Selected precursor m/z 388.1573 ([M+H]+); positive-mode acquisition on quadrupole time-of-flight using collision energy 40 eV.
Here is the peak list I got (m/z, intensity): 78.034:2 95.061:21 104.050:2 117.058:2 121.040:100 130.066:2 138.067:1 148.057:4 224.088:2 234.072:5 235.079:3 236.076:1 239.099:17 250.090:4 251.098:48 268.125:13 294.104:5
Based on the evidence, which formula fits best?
C22H18FN5O
Proposed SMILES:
O=C(NCc1cn(-c2ccccc2)nc1-c1ccc(F)cc1)Nc1cccnc1
